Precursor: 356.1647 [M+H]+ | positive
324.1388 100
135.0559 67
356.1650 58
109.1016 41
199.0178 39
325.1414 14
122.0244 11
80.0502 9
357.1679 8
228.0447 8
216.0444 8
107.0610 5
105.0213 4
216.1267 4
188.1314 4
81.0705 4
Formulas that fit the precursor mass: C24H21NO2 (+0.5 ppm), C16H25N3O4S (+2.4 ppm), C21H22FNO3 (-2.7 ppm), C15H28Cl2FN3O (-5.4 ppm), C12H18F5N7 (+8.6 ppm); 59 CHNOPSFCl formulas within 10 ppm. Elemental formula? C16H25N3O4S. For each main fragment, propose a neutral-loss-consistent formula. 324.1388 C15H22N3O3S+; 135.0559 C7H7N2O+; 109.1016 C8H13+. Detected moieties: amide, methoxy, sulfonamide, pyridine, pyrrolidine. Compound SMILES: CCCC1(COC)CCCN1C(=O)c1ccc(S(=O)(=O)NC)nc1. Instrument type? Bruker timsTOF Pro 2. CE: stepped 20/40/60 eV. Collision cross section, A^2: 187.3.
